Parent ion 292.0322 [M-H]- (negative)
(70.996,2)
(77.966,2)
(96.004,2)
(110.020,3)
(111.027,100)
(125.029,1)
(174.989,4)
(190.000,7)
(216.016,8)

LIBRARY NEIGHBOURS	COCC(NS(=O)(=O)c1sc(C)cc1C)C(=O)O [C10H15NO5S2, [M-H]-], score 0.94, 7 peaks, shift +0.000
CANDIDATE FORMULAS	C10H15NO5S2 (+1.1 ppm), C11H5F6N3 (+2.4 ppm), C10H10ClF2N3O3 (+5.5 ppm), C15H13Cl2NO (+7.0 ppm); 57 CHNOPSFCl formulas within 10 ppm
FORMULA	C10H15NO5S2
PRECURSOR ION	C10H14NO5S2-
FRAGMENTS	216.016 C8H10NO2S2-, 190.000 C6H8NO2S2-, 174.989 C6H7O2S2-, 111.027 C6H7S-, 110.020 C6H6S-
SMILES	COCC(NS(=O)(=O)c1cc(C)c(C)s1)C(=O)O
INSTRUMENT	Bruker timsTOF Pro 2
COLLISION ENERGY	40 eV
CCS	164.1
